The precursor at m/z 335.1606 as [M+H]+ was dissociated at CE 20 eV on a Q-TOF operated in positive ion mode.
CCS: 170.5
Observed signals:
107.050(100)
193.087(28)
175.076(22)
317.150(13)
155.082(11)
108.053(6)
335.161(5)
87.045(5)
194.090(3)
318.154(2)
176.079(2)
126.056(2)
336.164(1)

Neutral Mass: 334.1529
Precursor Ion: C17H23N2O5+
Fragments: 317.150 C17H21N2O4+, 193.087 C11H13O3+, 175.076 C11H11O2+, 155.082 C7H11N2O2+, 107.050 C7H7O+, 87.045 C4H7O2+
Neutral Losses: H2O (water) to 317.150
Diagnostic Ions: 107.050 = hydroxybenzyl
Formula: C17H22N2O5
Rdbe: 8
Groups: carboxylic acid, amide, lactam, benzene ring
Name: 4-(4-{[(1-methyl-5-oxopyrrolidin-3-yl)formamido]methyl}phenoxy)butanoic acid
Smiles: CN1CC(C(=O)NCc2ccc(OCCCC(=O)O)cc2)CC1=O
